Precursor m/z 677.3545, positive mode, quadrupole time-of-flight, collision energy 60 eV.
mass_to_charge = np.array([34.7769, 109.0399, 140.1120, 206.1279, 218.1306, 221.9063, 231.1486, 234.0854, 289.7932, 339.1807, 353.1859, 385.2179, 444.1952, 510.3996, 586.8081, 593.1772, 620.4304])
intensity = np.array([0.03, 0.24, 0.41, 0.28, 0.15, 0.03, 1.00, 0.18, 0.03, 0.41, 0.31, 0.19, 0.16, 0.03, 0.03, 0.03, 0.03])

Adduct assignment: [2M+H]+. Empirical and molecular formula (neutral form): C19H22N4O2. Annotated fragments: 339.1807 C19H23N4O2+; 231.1486 C14H19N2O+; 109.0399 C5H5N2O+. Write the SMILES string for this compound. COc1ccc2[nH]cc(C3CCN(C(=O)c4cn[nH]c4C)CC3)c2c1.
